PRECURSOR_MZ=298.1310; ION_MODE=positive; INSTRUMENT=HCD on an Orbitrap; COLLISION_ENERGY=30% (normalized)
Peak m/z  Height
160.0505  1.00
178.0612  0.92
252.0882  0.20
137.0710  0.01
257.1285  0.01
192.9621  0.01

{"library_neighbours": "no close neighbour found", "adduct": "[M+H]+", "neutral_mass": "297.1226", "formula": "C15H15N5O2", "neutral_losses": "C2H6O (ethanol) to 252.0882", "rdbe": "11", "smiles": "CCOc1ncccc1NC(=O)c1cnn2ccc(C)nc12"}
